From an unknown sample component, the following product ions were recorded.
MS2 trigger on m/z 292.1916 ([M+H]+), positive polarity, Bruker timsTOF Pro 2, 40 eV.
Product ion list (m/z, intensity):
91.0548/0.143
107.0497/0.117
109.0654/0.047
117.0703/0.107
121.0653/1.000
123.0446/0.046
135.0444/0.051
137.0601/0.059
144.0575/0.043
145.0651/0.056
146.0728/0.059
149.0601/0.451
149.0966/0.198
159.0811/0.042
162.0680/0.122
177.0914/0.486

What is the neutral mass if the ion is [M+H]+? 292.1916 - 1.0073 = 291.1843 Da.
The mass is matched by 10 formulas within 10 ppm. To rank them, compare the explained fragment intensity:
C17H25NO3 +3.0 ppm, 100%
C10H22FN7O2 +8.3 ppm, 26%
C12H26ClN5O +6.0 ppm, 23%
Scoring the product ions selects C17H25NO3 (mass error +3.0 ppm, RDBE 6).
Can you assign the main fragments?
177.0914 C11H13O2+, loss of C6H13NO
149.0966 C10H13O+, loss of C7H13NO2
149.0601 C9H9O2+, loss of C8H17NO
121.0653 C8H9O+, loss of C9H17NO2
91.0548 C7H7+, loss of C10H19NO3; benzyl/tropylium
Likely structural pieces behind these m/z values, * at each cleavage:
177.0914 *C1CCCOc2ccc(OC)cc21
149.0966 *c1ccc2c(c1)C(*)CCCO2
149.0601 *CCOc1ccc(OC)cc1*
It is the C17H25NO3 compound drawn as COc1ccc2c(c1)C(NC1CCC(O)CC1)CCCO2.
